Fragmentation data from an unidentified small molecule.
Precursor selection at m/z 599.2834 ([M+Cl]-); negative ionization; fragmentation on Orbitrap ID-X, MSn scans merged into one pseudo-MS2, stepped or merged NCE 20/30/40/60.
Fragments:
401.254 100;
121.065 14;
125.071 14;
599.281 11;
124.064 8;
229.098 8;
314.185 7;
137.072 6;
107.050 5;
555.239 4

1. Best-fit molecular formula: C28H44N4O8
2. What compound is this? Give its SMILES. Cc1cc(OCCCNCC(C)(C)C(N)=O)ccc1Cc1c(OC2OC(CO)C(O)C(O)C2O)n[nH]c1C(C)C
3. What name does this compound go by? Mizagliflozin
